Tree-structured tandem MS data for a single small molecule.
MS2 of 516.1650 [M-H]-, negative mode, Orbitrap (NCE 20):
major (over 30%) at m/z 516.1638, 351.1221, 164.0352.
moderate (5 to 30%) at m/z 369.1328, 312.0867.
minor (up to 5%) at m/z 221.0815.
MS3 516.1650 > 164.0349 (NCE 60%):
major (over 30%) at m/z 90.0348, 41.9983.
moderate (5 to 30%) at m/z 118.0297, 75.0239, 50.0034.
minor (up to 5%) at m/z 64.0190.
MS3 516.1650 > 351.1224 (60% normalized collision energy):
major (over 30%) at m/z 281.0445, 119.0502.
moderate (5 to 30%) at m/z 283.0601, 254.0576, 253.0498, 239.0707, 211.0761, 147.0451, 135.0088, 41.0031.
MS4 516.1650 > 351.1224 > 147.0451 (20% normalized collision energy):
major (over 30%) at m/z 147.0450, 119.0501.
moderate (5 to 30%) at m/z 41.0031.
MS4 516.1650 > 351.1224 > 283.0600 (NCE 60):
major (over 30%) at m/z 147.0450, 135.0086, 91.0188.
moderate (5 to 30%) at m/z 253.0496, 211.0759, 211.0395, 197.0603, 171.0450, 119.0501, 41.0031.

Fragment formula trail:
C29H26NO8- -(C21H20O5)-> C8H6NO3-
C29H26NO8- -(C8H7NO3)-> C21H19O5- -(C12H12O3)-> C9H7O2-
C29H26NO8- -(C8H7NO3)-> C21H19O5- -(C5H8)-> C16H11O5-
1. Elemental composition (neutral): C29H27NO8
2. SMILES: O=C(O)CCc1cc(C(=O)c2ccc(OC3CCCC3)cc2O)ccc1OCc1ccc2c(=O)[nH]oc2c1
